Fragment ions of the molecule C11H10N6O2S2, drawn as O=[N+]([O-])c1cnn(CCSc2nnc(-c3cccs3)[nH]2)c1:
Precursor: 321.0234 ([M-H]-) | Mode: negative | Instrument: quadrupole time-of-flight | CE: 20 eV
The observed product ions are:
m=112.016 h=100
m=181.985 h=81
m=208.001 h=32
m=321.024 h=7
CCS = 171.8
